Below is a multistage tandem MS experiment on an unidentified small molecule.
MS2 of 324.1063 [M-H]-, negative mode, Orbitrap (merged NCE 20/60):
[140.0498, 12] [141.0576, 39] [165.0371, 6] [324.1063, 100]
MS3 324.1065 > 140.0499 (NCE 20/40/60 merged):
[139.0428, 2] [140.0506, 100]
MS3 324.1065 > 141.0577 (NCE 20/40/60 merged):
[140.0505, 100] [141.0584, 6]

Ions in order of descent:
C19H18NO2S- -(C9H12O2S)-> C10H6N-
C19H18NO2S- -(C9H11O2S)-> C10H7N-
FORMULA	C19H19NO2S
SMILES	Cc1cc(C)c(S(=O)(=O)Nc2cccc3ccccc23)c(C)c1
